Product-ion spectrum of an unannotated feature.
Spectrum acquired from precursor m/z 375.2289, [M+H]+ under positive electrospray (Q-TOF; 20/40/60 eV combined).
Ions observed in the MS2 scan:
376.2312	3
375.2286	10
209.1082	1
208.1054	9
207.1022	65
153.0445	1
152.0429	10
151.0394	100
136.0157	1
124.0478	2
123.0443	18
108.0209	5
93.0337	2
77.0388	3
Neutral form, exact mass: 374.2206. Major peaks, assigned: 207.1022 C12H15O3+, 151.0394 C8H7O3+, 123.0443 C7H7O2+. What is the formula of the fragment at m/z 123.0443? C7H7O2+. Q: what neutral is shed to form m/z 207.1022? C9H16N2O. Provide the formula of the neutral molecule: C21H30N2O4. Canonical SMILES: CC(C)COc1ccc(C(=O)N2CCCN(C(=O)C3CC3)CC2)cc1OC. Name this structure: 1-cyclopropanecarbonyl-4-[3-methoxy-4-(2-methylpropoxy)benzoyl]-1,4-diazepane.
